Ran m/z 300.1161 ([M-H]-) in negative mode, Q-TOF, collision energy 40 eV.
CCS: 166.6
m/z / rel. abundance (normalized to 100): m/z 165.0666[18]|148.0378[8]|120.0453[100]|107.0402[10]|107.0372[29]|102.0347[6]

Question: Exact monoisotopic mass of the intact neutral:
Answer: 301.1238
Question: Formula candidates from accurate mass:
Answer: C13H17F2N3O3 (-1.4 ppm), C10H24ClN3O3S (+2.3 ppm), C8H23N5O3S2 (-2.8 ppm), C11H16F5N3O (+6.7 ppm), C13H20FN3O2S (-8.8 ppm); 32 CHNOPSFCl formulas within 10 ppm
Question: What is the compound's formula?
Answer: C13H17F2N3O3
Question: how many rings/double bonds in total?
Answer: 6
Question: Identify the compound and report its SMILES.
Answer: O=C(CNc1ccccc1OC(F)F)NC(=O)NC(C)C
